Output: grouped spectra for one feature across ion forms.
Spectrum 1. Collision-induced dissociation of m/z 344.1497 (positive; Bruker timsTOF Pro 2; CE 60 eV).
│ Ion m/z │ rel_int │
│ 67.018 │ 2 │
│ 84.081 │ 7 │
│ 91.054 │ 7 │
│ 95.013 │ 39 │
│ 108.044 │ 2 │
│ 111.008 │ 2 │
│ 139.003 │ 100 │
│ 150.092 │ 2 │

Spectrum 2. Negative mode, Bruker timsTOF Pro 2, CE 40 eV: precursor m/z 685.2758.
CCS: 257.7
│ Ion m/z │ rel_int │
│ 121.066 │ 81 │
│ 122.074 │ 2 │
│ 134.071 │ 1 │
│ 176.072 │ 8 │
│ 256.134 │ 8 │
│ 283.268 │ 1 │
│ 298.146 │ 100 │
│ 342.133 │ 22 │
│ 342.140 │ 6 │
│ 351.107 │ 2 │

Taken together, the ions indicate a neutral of 343.1424 from 344.1497 as [M+H]+; 343.1415 from 685.2758 as [2M-H]-.
Formula: C19H21NO5
Fragments: from the [M+H]+ precursor, 139.003 C6H3O4+, 95.013 C5H3O2+, 91.054 C7H7+, 84.081 C5H10N+
Smiles: Cc1cccc(C)c1OC1CCN(C(=O)c2ccc(C(=O)O)o2)CC1
